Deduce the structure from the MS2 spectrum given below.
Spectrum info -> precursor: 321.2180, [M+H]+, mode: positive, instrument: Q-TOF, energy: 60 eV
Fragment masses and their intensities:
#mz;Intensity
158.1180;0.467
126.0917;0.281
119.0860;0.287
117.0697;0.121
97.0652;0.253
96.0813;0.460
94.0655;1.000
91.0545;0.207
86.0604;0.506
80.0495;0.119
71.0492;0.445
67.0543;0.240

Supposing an [M+H]+ ion, M works out to 321.2180 - 1.0073 = 320.2107 Da.
Searched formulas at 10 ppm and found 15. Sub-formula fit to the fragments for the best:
C11H28N8OS +0.1 ppm, 75%
C18H28N2O3 +2.3 ppm, 100%
C12H29N6O2P +5.5 ppm, 86%
C11H25FN8O2 +7.1 ppm, 86%
Most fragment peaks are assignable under C18H28N2O3, so it is kept (+2.3 ppm, RDBE 6).
Fragment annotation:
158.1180 C8H16NO2+, loss of C10H13NO
126.0917 C7H12NO+, loss of C11H17NO2
119.0860 C9H11+, loss of C9H18N2O3
97.0652 C6H9O+, loss of C12H20N2O2
96.0813 C6H10N+, loss of C12H19NO3
94.0655 C6H8N+, loss of C12H21NO3
86.0604 C4H8NO+, loss of C14H21NO2
71.0492 C4H7O+, loss of C14H22N2O2
67.0543 C5H7+, loss of C13H22N2O3
Proposed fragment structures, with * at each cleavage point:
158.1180 *CN1CC(OC)CC1COC
119.0860 *CCc1ccccc1C
86.0604 *CCNC(=O)C*
Best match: c1(C)ccccc1CCNC(=O)CN1CC(OC)CC1COC [C18H28N2O3]
